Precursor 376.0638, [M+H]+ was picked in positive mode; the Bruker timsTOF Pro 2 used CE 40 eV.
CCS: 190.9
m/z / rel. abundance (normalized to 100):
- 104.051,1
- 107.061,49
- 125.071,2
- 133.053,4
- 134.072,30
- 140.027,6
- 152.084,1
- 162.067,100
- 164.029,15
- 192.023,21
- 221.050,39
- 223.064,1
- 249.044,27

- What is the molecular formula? C16H14ClN5O2S
- Propose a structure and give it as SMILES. Cc1nc2nc(SCC(=O)Nc3ccc(Cl)cc3)[nH]c(=O)c2nc1C
